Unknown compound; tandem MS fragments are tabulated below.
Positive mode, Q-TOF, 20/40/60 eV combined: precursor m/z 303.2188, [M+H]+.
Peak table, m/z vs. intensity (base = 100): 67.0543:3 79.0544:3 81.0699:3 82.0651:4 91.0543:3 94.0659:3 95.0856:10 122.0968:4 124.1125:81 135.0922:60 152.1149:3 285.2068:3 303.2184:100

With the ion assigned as [M+H]+, the free molecule has mass 303.2188 - 1.0073 = 302.2115.
Of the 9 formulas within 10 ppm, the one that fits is C17H26N4O (+2.9 ppm, RDBE 7).
So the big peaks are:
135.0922 C8H11N2+, loss of C9H16N2O
124.1125 C8H14N+, loss of C9H13N3O
122.0968 C8H12N+, loss of C9H15N3O
95.0856 C7H11+, loss of C10H16N4O
82.0651 C5H8N+, loss of C12H19N3O
79.0544 C6H7+, loss of C11H20N4O
Putative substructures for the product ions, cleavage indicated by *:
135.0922 *Cc1cc(C2CC2)n(C)n1
124.1125 *C12CCCCC1NCC2
122.0968 *C12CCCCC1NCC2
The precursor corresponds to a C17H26N4O species with structure Cn1nc(CNC(=O)C23CCCCC2NCC3)cc1C1CC1.
